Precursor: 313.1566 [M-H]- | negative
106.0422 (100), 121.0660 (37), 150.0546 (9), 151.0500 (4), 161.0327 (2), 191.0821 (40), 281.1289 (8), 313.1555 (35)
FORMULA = C18H22N2O3
NEUTRAL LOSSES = CH4O (methanol) to 281.1289
SMILES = COc1ccccc1CC(C)(C)NC(=O)c1ccc(=O)n(C)c1
INSTRUMENT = Bruker timsTOF Pro 2
COLLISION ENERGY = 20/40/60 eV combined
CCS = 180.5
